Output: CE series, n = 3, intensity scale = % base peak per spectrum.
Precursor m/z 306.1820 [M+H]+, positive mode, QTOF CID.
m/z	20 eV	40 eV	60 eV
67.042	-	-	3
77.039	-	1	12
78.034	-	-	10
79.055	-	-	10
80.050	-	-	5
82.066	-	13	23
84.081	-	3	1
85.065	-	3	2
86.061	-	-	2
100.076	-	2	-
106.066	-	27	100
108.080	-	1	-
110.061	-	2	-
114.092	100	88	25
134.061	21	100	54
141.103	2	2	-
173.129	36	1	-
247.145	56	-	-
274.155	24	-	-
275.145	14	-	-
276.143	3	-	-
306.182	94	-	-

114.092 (C6H12NO+) dominates at low energy and 106.066 (C7H8N+) at high energy.
- What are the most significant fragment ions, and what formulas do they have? 274.155 C15H20N3O2+; 247.145 C14H19N2O2+; 173.129 C8H17N2O2+; 134.061 C8H8NO+; 114.092 C6H12NO+; 106.066 C7H8N+; 82.066 C5H8N+; 79.055 C6H7+
- Which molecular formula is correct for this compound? C16H23N3O3
- Tentative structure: CNC(=O)C1(COC)CCCN1C(=O)Cc1cccnc1C
